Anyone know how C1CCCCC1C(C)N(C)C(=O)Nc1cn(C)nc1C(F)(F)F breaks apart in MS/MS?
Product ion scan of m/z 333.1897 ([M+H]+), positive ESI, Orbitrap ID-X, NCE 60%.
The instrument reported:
41.0385 31 C3H5+
55.0540 59 C4H7+
69.0696 266 C5H9+
163.0611 999
183.0675 42 C7H8FN4O+
